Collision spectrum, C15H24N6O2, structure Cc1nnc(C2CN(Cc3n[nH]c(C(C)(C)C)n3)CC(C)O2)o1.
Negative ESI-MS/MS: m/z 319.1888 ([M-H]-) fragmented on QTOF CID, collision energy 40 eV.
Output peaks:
83.025[16]
122.073[11]
125.073[21]
137.096[100]
138.067[11]
138.104[36]
151.100[12]
165.115[7]
182.094[13]
193.147[27]
207.162[12]
262.167[10]
CCS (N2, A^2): 184.2
